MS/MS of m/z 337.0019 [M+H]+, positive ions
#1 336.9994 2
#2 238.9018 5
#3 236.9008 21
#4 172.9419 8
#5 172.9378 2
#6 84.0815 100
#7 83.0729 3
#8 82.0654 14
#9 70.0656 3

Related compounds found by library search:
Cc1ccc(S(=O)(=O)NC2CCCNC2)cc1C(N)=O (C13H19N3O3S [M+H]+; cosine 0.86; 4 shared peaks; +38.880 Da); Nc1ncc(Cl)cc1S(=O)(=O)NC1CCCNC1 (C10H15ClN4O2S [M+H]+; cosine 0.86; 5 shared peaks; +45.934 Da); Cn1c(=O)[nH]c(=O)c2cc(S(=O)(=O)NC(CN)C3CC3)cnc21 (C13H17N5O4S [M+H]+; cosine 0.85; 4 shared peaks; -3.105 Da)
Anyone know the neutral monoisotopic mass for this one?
335.9943
Formula:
C11H14BrFN2O2S
Can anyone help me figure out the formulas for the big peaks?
84.0815 C5H10N+, 82.0654 C5H8N+
Identify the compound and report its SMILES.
O=S(=O)(NCC1CCCN1)c1ccc(F)cc1Br
Instrument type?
Bruker timsTOF Pro 2
Collision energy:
40 eV
Collision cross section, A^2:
163.7
